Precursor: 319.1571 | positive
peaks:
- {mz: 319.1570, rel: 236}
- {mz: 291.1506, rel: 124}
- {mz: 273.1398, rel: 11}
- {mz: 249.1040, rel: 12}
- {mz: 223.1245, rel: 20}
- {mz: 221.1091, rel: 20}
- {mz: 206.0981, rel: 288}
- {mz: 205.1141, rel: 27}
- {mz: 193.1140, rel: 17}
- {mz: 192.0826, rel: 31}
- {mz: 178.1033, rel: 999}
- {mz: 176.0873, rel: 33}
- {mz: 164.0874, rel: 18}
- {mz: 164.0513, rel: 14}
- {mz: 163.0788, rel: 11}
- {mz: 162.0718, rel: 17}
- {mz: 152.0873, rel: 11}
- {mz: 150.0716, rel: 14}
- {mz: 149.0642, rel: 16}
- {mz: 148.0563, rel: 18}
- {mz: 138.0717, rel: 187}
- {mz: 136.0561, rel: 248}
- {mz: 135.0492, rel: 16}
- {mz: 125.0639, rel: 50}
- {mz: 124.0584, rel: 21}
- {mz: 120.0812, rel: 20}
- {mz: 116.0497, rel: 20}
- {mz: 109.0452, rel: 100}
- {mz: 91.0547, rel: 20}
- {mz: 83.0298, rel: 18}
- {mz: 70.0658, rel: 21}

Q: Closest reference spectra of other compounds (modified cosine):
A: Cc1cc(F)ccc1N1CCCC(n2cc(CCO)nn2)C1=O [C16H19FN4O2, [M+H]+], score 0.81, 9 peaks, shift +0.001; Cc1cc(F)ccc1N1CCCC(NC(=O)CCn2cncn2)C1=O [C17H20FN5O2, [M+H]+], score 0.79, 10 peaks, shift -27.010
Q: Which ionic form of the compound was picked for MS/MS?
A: [M+H]+
Q: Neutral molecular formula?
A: C16H19FN4O2
Q: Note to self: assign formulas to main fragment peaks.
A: 206.0981 C12H13FNO+; 192.0826 C11H11FNO+; 178.1033 C11H13FN+; 176.0873 C11H11FN+; 138.0717 C8H9FN+; 136.0561 C8H7FN+; 125.0639 C7H8FN+; 109.0452 C7H6F+
Q: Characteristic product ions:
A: 109.0452 = fluorobenzyl
Q: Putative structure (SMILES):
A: Cc1ccc(F)c(N2CCCC(n3cc(CCO)nn3)C2=O)c1
Q: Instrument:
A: Bruker timsTOF Pro 2
Q: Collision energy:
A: stepped 20/40/60 eV
Q: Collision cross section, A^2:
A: 178.5
